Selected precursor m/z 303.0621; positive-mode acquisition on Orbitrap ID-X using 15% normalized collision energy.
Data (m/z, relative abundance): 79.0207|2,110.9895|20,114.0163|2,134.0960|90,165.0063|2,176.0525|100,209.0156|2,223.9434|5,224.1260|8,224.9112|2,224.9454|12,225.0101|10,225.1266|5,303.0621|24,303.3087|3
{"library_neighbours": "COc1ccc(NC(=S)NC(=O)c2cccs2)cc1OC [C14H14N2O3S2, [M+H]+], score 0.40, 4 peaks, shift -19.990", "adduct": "[M+H]+", "candidate_formulas": "C15H14N2OS2 (+0.2 ppm), C7H7F5N6O2 (-0.8 ppm), C12H15O7P (-2.4 ppm); 29 CHNOPSFCl formulas within 5 ppm", "formula": "C15H14N2OS2", "precursor_ion": "C15H15N2OS2+", "smiles": "O=C(NC(=S)N1CCCc2ccccc21)c1cccs1"}
